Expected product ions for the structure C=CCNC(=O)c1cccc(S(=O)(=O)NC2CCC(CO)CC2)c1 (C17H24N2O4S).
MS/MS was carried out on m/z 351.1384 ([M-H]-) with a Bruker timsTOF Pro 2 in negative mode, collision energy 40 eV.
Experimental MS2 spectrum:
strong (>30%): 156.012 [C6H6NO2S-]
medium (5-30%): 92.051 [C6H6N-] 141.001 [C6H5O2S-] 268.101 [C13H18NO3S-]
weak (<5%): 174.059 [C7H12NO2S-] 239.050 [C10H11N2O3S-] 351.139 [C17H23N2O4S-]
CCS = 192.4
